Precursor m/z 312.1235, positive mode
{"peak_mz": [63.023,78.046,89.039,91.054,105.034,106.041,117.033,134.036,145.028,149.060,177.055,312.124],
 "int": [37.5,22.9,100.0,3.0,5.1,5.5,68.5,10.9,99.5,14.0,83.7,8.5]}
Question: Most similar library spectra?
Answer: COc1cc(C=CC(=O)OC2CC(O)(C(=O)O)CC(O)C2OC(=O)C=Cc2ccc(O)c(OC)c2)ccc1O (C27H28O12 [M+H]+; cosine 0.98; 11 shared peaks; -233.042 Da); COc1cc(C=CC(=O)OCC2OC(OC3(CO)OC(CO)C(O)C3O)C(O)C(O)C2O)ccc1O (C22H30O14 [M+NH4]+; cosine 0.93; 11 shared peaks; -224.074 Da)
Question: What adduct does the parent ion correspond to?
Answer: [M+H-H2O]+
Question: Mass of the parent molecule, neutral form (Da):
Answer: 329.1263
Question: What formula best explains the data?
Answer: C18H19NO5
Question: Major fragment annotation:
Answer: 177.055 C10H9O3+; 149.060 C9H9O2+; 145.028 C9H5O2+; 134.036 C8H6O2+; 117.033 C8H5O+; 89.039 C7H5+; 78.046 C6H6+; 63.023 C5H3+
Question: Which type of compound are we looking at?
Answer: Hydroxycinnamic acids and derivatives
Question: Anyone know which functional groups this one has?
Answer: amide, phenol, alcohol, methoxy, benzene ring
Question: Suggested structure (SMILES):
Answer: COc1cc(C=CC(=O)NCC(O)c2ccc(O)cc2)ccc1O
Question: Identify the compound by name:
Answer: N-trans-Feruloyloctopamine
Question: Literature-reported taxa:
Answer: Solanum melongena, Caroxylon tetrandrum, Solanum tuberosum and 2 more
Question: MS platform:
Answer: Orbitrap ID-X, MSn scans merged into one pseudo-MS2
Question: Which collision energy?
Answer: NCE 15/20/30/40/60 merged
